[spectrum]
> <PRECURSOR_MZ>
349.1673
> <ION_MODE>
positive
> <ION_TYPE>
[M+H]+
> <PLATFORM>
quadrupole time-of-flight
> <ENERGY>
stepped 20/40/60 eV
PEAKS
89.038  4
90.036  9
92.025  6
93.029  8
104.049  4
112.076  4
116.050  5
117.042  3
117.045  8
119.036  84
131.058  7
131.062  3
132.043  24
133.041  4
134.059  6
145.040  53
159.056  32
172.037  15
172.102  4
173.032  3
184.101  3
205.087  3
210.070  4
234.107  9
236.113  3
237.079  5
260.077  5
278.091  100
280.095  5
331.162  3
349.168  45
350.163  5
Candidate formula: C20H20N4O2. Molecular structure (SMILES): c1cccc(CN2CCCC2)c1NC(=O)c1n[nH]c2ccccc2c1=O.
